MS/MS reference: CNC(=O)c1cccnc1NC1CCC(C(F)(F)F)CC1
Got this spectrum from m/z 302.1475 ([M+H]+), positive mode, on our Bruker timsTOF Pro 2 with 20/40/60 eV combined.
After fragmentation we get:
Intense, over 30%	302.1483 [C14H19F3N3O+],121.0406 [C6H5N2O+],271.1063 [C13H14F3N2O+]
Moderate, 5 to 30%	253.0958 [C13H12F3N2+],93.0458,152.0829 [C7H10N3O+],109.0459
Faint, up to 5%	111.0614,157.0767,131.0672 [C7H9F2+],183.0923
